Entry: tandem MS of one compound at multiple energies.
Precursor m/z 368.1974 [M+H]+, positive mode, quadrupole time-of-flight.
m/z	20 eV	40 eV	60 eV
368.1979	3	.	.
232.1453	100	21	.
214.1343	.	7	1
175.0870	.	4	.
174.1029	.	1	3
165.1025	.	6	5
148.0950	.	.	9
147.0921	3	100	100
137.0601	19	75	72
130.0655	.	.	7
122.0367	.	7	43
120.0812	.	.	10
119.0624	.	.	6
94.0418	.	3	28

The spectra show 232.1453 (C13H18N3O+) as the strongest signal at low energy, with 147.0921 (C9H11N2+) taking its place at high energy.
1. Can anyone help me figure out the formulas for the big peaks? 232.1453 C13H18N3O+, 147.0921 C9H11N2+, 137.0601 C8H9O2+, 120.0812 C8H10N+
2. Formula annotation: C21H25N3O3
3. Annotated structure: COc1cc(CN(C(=O)c2cc(N3CCCC3)ccn2)C2CC2)ccc1O
4. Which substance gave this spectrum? N-cyclopropyl-N-[(4-hydroxy-3-methoxyphenyl)methyl]-4-(pyrrolidin-1-yl)pyridine-2-carboxamide
